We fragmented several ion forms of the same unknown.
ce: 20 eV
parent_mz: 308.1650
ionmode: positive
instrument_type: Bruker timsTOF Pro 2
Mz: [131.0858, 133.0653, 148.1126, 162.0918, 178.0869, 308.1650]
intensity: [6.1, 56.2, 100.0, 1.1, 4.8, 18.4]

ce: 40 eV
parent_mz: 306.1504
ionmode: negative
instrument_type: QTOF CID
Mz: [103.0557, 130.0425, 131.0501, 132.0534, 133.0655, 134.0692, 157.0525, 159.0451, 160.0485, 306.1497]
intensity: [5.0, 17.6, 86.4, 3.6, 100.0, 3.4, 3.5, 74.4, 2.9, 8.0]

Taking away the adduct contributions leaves 307.1577 from 308.1650 as [M+H]+; 307.1577 from 306.1504 as [M-H]-.
- Molecular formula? C20H21NO2
- Annotated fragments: from the [M-H]- precursor, 159.0451 C10H7O2-, 133.0655 C9H9O-, 131.0501 C9H7O-, 130.0425 C9H6O-, 103.0557 C8H7-
- Which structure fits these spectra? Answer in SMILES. c1cc(O)c2c(c1)CCC2C(=O)NCC1(c2ccccc2)CC1
